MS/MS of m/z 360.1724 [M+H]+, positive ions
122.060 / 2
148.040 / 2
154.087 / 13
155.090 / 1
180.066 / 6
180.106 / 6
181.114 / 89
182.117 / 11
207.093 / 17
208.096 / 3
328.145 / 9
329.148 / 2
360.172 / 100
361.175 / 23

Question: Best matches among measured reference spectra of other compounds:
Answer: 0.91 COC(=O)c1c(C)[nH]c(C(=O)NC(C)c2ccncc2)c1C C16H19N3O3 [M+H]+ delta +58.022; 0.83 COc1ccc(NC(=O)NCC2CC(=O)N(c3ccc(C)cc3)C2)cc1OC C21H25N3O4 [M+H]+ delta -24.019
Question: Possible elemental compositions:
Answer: C13H28Cl2FN5O (-1.0 ppm), C19H22FN3O3 (+1.7 ppm), C9H23F2N9O2S (-3.4 ppm); 66 CHNOPSFCl formulas within 10 ppm
Question: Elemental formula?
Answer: C19H22FN3O3
Question: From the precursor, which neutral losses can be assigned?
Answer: CH4O (methanol) to 328.145
Question: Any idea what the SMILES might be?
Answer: COC(=O)c1c(C)[nH]c(C(=O)Nc2cc(F)cc(N3CCCC3)c2)c1C
Question: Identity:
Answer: methyl 5-{[3-fluoro-5-(pyrrolidin-1-yl)phenyl]carbamoyl}-2,4-dimethyl-1H-pyrrole-3-carboxylate
Question: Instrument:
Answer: Bruker timsTOF Pro 2
Question: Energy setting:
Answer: 20 eV
Question: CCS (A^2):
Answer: 197.4
